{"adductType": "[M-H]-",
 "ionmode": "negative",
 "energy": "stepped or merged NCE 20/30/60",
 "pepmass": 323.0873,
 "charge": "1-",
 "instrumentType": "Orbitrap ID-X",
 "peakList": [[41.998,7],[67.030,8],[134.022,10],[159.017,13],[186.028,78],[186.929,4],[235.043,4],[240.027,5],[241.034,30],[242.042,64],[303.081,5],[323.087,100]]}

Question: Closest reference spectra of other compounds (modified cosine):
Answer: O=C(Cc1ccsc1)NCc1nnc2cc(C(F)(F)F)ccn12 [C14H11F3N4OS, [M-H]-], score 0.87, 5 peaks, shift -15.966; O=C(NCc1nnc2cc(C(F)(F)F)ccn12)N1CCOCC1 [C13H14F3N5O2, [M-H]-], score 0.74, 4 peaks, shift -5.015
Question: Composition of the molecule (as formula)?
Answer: C13H11F3N6O
Question: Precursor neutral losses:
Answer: FH (hydrogen fluoride) to 303.081
Question: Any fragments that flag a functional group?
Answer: 41.998 = cyanate
Question: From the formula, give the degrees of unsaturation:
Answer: 10
Question: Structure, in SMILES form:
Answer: O=C(Cn1ccnc1)NCc1nnc2cc(C(F)(F)F)ccn12
